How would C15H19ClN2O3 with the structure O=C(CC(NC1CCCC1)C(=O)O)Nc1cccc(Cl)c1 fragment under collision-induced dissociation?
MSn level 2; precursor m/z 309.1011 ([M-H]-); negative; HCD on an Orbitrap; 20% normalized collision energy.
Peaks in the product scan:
over 30% | 309.1002 [C15H18ClN2O3-], 224.0110 [C10H7ClNO3-], 182.0813 [C9H12NO3-]
5 to 30% | 291.0897 [C15H16ClN2O2-], 180.0213 [C9H7ClNO-], 126.0110 [C6H5ClN-]
up to 5% | 265.1095 [C14H18ClN2O-], 249.0791 [C13H14ClN2O-], 140.0709 [C7H10NO2-], 110.0968 [C7H12N-]
